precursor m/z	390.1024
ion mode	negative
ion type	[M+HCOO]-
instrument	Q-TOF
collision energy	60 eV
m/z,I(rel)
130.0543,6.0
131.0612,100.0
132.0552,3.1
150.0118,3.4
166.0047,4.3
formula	C18H17ClFN3O
smiles	c1(CC(=O)NCCn2c(C)nc3ccccc32)c(F)cccc1Cl
